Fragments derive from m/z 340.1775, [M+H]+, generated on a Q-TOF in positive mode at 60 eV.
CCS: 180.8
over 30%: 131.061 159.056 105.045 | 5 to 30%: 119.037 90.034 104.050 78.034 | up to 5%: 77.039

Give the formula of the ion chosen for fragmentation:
C18H22N5O2+
Peak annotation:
159.056 C9H7N2O+; 131.061 C8H7N2+; 105.045 C6H5N2+
How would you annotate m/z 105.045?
C6H5N2+
Molecular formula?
C18H21N5O2
Structure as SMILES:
N1(C(=O)c2nc(C)n3ccccc23)CCCC1c1noc(C(C)C)n1
